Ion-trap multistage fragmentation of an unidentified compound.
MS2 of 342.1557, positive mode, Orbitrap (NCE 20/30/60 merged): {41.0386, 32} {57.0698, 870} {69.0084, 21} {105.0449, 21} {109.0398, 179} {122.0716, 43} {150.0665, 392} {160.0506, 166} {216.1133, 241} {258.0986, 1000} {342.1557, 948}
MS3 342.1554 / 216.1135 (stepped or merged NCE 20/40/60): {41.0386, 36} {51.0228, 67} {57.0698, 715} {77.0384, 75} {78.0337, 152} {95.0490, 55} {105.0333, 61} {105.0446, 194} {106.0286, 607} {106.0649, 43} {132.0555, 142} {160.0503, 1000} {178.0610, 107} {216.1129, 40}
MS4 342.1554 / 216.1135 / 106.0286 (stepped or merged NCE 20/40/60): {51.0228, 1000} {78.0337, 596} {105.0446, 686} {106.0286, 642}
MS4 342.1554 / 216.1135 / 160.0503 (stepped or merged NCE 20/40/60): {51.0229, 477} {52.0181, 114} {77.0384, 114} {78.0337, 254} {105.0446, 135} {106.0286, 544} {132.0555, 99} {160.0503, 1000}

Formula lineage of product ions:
C17H20N5O3+, minus C5H6N2O2 gives C12H14N3O+, minus C4H8 gives C8H6N3O+
Identify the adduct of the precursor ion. [M+H]+. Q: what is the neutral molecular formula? C17H19N5O3. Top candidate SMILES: O=C(Nc1cc(-c2ccco2)nn1-c1nc(=O)cc(C)[nH]1)C(C)(C)C.
